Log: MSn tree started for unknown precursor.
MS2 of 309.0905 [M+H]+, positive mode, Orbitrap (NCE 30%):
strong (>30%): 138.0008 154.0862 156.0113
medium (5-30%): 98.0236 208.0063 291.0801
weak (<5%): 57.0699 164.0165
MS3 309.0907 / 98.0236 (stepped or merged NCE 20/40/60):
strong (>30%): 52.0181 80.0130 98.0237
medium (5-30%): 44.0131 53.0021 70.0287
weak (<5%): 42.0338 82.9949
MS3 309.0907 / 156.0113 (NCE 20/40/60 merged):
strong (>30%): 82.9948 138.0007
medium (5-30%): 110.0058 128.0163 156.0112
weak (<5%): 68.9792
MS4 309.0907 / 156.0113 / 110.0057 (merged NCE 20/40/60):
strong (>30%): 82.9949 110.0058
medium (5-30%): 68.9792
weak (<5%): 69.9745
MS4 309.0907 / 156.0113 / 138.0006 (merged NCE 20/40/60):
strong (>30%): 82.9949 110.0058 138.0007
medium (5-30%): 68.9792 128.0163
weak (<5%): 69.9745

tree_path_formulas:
C14H17N2O4S+, minus C10H13NO2S gives C4H4NO2+
C14H17N2O4S+, minus C8H11NO2 gives C6H6NO2S+, minus CH2O2 gives C5H4NS+
C14H17N2O4S+, minus C8H11NO2 gives C6H6NO2S+, minus H2O gives C6H4NOS+
FORMULA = C14H16N2O4S
SMILES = CCCCN1C(=O)CC(Sc2ncccc2C(=O)O)C1=O
NAME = 2-[(1-butyl-2,5-dioxo-3-pyrrolidinyl)sulfanyl]nicotinic acid
